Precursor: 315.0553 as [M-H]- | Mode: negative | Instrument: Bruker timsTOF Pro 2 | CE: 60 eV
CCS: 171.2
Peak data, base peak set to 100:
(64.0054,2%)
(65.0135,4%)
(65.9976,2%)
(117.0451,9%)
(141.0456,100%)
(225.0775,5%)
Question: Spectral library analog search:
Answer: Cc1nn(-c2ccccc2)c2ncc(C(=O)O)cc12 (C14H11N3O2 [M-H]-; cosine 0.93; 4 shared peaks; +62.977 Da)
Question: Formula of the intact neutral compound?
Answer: C14H12N4O3S
Question: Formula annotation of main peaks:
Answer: 225.0775 C12H9N4O-
Question: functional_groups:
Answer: carboxylic acid, thioether, benzene ring, pyrazole, pyrimidine
Question: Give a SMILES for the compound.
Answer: c1(CSCC(=O)O)nc2c(cnn2-c2ccccc2)c(=O)[nH]1
